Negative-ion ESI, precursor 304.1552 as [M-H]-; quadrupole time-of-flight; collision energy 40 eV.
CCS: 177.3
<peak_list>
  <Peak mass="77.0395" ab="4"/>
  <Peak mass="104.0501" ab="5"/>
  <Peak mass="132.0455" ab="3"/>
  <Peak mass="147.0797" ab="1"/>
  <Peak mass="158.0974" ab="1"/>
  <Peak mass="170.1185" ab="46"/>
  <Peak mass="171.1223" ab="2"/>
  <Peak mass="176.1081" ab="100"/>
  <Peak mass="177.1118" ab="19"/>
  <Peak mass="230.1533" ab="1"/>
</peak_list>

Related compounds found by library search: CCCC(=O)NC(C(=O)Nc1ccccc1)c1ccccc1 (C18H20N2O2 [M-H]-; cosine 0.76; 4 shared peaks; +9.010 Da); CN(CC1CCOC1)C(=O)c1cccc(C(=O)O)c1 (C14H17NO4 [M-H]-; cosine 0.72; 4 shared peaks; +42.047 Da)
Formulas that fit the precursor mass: C15H25F2NOS (-0.1 ppm), C17H23NO4 (-0.8 ppm), C11H24N5O3P (+2.6 ppm), C15H22F3NO2 (+7.3 ppm), C15H28FNS2 (-7.4 ppm); 18 CHNOPSFCl formulas within 10 ppm
Identify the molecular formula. C17H23NO4
Tentative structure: CC(C)(C(=O)NCc1cccc(C(=O)O)c1)C1CCCCO1
